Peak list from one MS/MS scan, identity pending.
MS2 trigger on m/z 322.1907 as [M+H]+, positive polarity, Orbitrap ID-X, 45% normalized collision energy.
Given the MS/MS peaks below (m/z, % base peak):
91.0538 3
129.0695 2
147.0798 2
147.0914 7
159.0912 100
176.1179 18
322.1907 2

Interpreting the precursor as [M+H]+ gives M = 322.1907 - 1.0073, i.e. 321.1834 Da.
Mass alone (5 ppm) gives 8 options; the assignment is C20H23N3O, error -2.1 ppm, RDBE 11.
Breaking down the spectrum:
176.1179 C10H14N3+, loss of C10H10O
159.0912 C10H11N2+, loss of C10H13NO
147.0914 C9H11N2+, loss of C11H13NO
91.0538 C7H7+, loss of C13H17N3O; benzyl/tropylium
Identified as Cc1cccn2cc(CCNC(=O)CCCc3ccccc3)nc12 (molecular formula C20H23N3O).
